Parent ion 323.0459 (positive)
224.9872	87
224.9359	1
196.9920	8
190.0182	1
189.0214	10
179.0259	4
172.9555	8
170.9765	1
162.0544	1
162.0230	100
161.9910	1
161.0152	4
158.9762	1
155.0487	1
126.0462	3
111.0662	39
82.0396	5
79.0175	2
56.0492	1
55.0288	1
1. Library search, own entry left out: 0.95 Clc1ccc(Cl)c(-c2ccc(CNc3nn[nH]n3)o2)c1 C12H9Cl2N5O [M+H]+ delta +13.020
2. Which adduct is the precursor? [M+H]+
3. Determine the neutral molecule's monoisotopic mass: 322.0388
4. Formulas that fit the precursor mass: C14H12Cl2N4O (-0.6 ppm), C9H8F6N2O4 (-0.6 ppm), C17H7FN2O4 (-1.1 ppm), C8H16ClFN2O6S (-4.8 ppm); 55 CHNOPSFCl formulas within 5 ppm
5. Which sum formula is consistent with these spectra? C14H12Cl2N4O
6. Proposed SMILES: Cc1nc(NCc2ccc(-c3cc(Cl)cc(Cl)c3)o2)n[nH]1
7. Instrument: Orbitrap ID-X
8. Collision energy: 60% (normalized)
